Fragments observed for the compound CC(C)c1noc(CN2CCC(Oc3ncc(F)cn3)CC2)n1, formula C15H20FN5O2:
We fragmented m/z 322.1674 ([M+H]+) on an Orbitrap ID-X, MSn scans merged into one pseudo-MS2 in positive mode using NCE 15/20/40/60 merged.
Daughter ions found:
> 30 %: 208.144 96.081 210.104 55.029. 5–30 %: 55.054 97.076 167.061 84.081 115.030 42.034 322.168 138.102.
